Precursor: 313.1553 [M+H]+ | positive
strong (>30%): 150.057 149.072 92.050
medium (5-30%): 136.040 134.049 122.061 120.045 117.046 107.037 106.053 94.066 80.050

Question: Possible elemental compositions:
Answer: C18H20N2O3 (+2.0 ppm), C16H25O4P (-3.3 ppm), C13H26F2N2S2 (-8.1 ppm); 37 CHNOPSFCl formulas within 10 ppm
Question: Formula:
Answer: C18H20N2O3
Question: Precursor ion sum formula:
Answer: C18H21N2O3+
Question: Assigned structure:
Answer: COc1nc(C)ccc1C(=O)N1CCOCC1c1ccccc1
Question: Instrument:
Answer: Bruker timsTOF Pro 2
Question: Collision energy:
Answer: 60 eV
Question: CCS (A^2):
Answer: 172.2
